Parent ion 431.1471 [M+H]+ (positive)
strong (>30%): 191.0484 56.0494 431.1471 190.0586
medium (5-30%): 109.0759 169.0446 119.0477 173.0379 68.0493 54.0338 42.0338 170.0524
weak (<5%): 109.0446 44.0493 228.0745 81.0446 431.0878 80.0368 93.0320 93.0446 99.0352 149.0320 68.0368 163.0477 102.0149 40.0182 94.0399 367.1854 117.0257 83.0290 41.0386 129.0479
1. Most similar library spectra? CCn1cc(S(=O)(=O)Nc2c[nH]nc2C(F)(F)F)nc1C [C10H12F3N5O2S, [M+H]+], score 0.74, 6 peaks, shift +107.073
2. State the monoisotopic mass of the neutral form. 430.1399
3. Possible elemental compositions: C17H21F3N6O2S (-0.1 ppm), C16H24Cl2N8O2 (-0.2 ppm), C17H27ClF3N2O3P (-0.4 ppm), C14H29Cl2N6O3P (-4.1 ppm); 114 CHNOPSFCl formulas within 5 ppm
4. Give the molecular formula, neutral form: C17H21F3N6O2S
5. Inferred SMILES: CCn1cc(S(=O)(=O)N2CC3CN(c4nccc(C(F)(F)F)n4)CC3C2)nc1C
6. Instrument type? Orbitrap ID-X, MSn scans merged into one pseudo-MS2
7. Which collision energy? stepped or merged NCE 20/40/45/60
